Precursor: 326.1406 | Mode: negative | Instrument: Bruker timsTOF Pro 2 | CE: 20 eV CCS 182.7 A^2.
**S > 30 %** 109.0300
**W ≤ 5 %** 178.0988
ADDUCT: [M-H]-
FORMULA: C19H21NO4
PRECURSOR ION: C19H20NO4-
SMILES: c1cc(CC)cc(O)c1C(=O)N(C)CC1COc2ccccc2O1
